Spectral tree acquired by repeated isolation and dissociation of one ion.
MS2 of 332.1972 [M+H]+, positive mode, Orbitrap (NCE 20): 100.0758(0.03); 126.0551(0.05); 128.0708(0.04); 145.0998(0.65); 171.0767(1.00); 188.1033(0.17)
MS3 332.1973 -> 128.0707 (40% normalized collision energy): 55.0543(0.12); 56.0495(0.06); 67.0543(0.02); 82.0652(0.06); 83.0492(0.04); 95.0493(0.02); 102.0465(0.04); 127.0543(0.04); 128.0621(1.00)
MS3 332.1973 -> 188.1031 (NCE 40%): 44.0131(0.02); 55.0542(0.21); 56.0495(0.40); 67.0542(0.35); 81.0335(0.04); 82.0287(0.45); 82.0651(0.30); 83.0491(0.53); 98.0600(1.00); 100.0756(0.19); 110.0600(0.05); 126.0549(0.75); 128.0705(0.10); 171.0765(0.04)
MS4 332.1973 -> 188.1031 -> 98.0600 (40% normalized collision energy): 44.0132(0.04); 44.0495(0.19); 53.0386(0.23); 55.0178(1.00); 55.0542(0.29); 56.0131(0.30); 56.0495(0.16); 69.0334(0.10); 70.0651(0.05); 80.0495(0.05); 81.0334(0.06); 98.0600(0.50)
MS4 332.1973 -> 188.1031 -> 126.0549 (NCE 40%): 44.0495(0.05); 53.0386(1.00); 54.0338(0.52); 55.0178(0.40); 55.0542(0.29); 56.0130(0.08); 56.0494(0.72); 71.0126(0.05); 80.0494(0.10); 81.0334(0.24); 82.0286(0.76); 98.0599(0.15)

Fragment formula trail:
C18H26N3O3+ -(C12H16N2O)-> C6H10NO2+
C18H26N3O3+ -(C11H12)-> C7H14N3O3+ -(C2H6N2O2)-> C5H8NO+
C18H26N3O3+ -(C11H12)-> C7H14N3O3+ -(CH6N2O)-> C6H8NO2+
1. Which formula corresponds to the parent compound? C18H25N3O3
2. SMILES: Cc1ccc2c(c1)C(NC(=O)NCC1CCC(C(N)=O)O1)C(C)C2
